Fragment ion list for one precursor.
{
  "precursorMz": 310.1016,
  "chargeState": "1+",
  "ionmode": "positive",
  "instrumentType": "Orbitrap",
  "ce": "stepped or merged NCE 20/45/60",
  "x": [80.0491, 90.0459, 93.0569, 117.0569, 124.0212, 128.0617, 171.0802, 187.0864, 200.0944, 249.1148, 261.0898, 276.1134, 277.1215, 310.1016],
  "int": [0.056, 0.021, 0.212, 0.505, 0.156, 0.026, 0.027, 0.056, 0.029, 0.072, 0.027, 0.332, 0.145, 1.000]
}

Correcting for [M+H]+, the parent compound comes out at 310.1016 - 1.0073 = 309.0943 Da.
Within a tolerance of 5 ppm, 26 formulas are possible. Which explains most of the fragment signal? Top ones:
C14H16FN3O2S -1.3 ppm, 100%
C9H17ClFN7S +1.5 ppm, 100%
C17H15N3OS +2.4 ppm, 100%
C15H20NO2PS -3.0 ppm, 69%
Equal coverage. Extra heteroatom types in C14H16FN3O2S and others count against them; C17H15N3OS stands (+2.4 ppm, RDBE 12).
Subformula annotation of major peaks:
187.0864 C11H11N2O+, loss of C6H5NS
124.0212 C6H6NS+, loss of C11H10N2O
93.0569 C6H7N+, loss of C11H9N2OS
80.0491 C5H6N+, loss of C12H10N2OS
Proposed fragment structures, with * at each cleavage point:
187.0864 *c1ccc(-c2cccc(OC)c2)nn1
124.0212 *SCc1ccncc1
93.0569 *Cc1ccncc1
80.0491 *c1ccncc1
Answer: C17H15N3OS, COc1cccc(-c2ccc(SCc3ccncc3)nn2)c1
